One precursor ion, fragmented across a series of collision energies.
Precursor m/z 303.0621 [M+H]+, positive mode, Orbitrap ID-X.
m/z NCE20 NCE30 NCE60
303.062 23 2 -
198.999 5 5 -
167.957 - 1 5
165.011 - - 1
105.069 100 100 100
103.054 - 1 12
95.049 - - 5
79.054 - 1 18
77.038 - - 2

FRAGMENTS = 105.069 C8H9+; 103.054 C8H7+; 79.054 C6H7+
FORMULA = C15H14N2OS2
SMILES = Cn1c(SCCc2ccccc2)nc2ccsc2c1=O
